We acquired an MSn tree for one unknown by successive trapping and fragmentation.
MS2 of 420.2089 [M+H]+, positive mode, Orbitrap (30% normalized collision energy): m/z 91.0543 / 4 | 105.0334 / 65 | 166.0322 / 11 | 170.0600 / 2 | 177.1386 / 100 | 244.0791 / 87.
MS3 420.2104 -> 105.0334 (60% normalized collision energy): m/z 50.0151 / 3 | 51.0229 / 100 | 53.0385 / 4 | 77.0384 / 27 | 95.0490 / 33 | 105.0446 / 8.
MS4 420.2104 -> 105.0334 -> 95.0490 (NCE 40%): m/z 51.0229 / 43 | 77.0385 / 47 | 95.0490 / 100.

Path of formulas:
C25H30N3OS+ -(C18H25N3S)-> C7H5O+
FORMULA	C25H29N3OS
SMILES	CCc1cc(CN2CCN(Cc3ccccc3)CC2)c(NC(=O)c2ccccc2)s1
